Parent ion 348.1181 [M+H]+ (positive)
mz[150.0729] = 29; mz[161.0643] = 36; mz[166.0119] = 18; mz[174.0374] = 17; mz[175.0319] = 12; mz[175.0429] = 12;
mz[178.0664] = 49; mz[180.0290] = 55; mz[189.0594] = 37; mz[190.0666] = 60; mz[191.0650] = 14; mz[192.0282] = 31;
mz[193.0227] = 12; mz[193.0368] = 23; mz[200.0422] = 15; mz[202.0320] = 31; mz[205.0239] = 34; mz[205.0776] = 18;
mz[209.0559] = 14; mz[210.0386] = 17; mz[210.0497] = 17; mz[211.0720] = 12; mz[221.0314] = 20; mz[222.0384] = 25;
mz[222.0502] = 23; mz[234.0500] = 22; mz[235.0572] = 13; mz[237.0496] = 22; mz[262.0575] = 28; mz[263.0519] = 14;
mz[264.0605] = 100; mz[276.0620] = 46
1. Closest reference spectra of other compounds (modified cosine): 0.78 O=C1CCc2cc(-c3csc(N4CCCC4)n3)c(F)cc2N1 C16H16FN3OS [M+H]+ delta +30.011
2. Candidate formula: C17H18FN3O2S
3. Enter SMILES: O=C1CCc2cc(-c3csc(NCC4CCCO4)n3)c(F)cc2N1
4. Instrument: Bruker timsTOF Pro 2
5. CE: 60 eV
6. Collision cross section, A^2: 182.2
